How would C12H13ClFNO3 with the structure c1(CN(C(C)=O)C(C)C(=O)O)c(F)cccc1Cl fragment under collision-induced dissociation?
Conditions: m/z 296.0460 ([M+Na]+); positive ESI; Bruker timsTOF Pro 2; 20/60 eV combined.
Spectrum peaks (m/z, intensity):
strong (>30%): 107.030 [C7H4F+] 108.039 [C7H5F+] 143.005 [C7H5ClF+] 208.030 [C9H9ClFNNa+]
Collision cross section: 163.7
